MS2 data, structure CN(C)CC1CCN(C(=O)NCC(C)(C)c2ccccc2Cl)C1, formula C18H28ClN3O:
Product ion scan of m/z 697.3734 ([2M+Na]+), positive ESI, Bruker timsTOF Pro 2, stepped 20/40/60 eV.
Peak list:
360.1811 = 100 <C18H28ClN3NaO+>
151.1223 = 9 <C9H15N2+>
152.1151 = 2 <C6H15N3Na+>
CCS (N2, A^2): 264.1
